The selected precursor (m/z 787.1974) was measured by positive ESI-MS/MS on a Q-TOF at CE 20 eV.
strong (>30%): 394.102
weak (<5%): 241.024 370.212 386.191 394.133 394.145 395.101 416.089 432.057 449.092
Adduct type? [2M+H]+. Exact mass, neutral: 393.0936. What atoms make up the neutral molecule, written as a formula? C18H14F3N3O4.
